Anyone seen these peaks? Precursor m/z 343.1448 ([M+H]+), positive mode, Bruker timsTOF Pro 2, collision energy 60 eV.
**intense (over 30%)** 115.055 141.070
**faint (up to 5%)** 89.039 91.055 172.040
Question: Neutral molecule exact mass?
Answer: 342.1368
Question: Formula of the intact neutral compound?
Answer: C22H18N2O2
Question: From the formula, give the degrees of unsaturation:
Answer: 15
Question: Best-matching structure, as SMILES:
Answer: CN(Cc1cccc2ccccc12)C(=O)c1ccc(-c2cnco2)cc1
Question: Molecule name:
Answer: N-methyl-N-[(naphthalen-1-yl)methyl]-4-(1,3-oxazol-5-yl)benzamide
